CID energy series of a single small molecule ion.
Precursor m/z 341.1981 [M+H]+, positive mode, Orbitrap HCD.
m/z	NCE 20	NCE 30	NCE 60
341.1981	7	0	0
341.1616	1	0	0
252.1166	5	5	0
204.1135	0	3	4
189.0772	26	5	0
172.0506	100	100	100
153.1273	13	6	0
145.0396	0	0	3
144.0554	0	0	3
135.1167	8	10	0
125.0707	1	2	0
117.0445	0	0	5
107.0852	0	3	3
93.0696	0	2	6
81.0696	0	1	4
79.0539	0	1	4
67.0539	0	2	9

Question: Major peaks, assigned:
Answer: 189.0772 C9H9N4O+; 172.0506 C9H6N3O+; 153.1273 C10H17O+; 135.1167 C10H15+
Question: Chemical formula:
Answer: C19H24N4O2
Question: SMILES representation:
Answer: O=C(NC1CCOC2(CCCCC2)C1)c1cccnc1-n1cccn1
